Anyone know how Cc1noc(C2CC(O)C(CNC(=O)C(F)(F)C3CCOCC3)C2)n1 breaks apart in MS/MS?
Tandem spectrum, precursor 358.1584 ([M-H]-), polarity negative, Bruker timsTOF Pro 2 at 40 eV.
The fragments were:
strong [over 30%]: 178.0689 [C7H10F2NO2-],128.0522 [C6H7FNO-],95.0514,158.0623 [C7H9FNO2-],358.1590 [C16H22F2N3O4-],108.0454 [C6H6NO-],139.0513 [C6H7N2O2-],308.1421 [C15H19FN3O3-]
medium [5 to 30%]: 288.1341 [C15H18N3O3-],273.1112,149.0710 [C8H9N2O-],338.1523 [C16H21FN3O4-]
